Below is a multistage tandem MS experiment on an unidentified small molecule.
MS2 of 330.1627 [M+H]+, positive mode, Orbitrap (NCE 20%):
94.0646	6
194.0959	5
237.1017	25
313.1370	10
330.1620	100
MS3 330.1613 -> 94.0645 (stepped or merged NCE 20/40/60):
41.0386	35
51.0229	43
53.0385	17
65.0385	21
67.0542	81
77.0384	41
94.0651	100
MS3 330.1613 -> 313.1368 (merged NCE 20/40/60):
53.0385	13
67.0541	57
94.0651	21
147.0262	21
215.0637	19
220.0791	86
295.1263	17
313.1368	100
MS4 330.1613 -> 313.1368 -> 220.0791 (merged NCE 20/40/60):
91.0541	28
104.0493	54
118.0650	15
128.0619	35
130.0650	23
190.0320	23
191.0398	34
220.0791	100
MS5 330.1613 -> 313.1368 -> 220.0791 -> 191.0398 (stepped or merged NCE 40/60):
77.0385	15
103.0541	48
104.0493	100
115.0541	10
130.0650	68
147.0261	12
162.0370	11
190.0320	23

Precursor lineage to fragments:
C18H24N3OS+ -(C12H16N2OS)-> C6H8N+
C18H24N3OS+ -(H3N)-> C18H21N2OS+ -(C6H7N)-> C12H14NOS+ -(C2H5)-> C10H9NOS+
Predicted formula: C18H23N3OS. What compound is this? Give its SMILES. CCCc1sc(N2CCCC(C(N)=O)C2)nc1-c1ccccc1.
